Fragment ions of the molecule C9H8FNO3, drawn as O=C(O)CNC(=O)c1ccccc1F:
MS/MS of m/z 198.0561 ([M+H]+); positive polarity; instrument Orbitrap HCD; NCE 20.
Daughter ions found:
mz,intensity
116.0049,15
123.0238,100
125.0102,9
152.0504,4
